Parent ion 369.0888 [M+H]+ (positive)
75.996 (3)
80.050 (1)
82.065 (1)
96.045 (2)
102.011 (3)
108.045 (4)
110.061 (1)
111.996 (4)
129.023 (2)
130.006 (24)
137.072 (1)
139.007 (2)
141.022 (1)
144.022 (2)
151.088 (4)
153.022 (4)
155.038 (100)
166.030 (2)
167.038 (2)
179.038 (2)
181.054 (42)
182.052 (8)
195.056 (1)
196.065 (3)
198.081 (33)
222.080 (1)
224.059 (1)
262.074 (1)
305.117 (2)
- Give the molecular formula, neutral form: C16H18Cl2N4O2
- Which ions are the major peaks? 155.038 C7H8ClN2+, 151.088 C8H11N2O+, 130.006 C5H5ClNO+, 111.996 C5H3ClN+, 108.045 C6H6NO+, 75.996 C2H3ClN+
- Total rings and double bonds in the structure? 9
- What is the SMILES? Cc1noc(Cl)c1CCC(=O)N1CCN(c2ccc(Cl)cn2)CC1
- Instrument: Bruker timsTOF Pro 2
- Energy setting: 40 eV
- CCS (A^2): 172.9
